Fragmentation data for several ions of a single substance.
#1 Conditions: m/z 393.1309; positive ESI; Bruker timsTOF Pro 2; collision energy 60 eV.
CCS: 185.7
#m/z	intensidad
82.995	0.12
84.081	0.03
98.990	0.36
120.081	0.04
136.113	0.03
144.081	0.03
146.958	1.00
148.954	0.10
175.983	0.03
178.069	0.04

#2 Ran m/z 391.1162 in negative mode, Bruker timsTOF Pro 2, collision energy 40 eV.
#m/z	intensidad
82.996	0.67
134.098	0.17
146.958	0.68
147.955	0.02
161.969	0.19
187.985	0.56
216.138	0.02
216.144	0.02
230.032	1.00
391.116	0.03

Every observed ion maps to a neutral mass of 392.1236 from 393.1309 as [M+H]+; 392.1235 from 391.1162 as [M-H]-.
Formula	C19H24N2O3S2
Fragments	from the [M+H]+ precursor, 146.958 C4H3O2S2+; 136.113 C9H14N+; 120.081 C8H10N+; 84.081 C5H10N+; 82.995 C4H3S+
Name	N-[2-(propan-2-yl)phenyl]-1-(thiophene-2-sulfonyl)piperidine-3-carboxamide
Smiles	CC(C)c1ccccc1NC(=O)C1CCCN(S(=O)(=O)c2cccs2)C1
